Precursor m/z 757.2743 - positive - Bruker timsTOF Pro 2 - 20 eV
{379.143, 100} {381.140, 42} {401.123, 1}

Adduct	[2M+H]+
Formula	C19H23ClN2O4
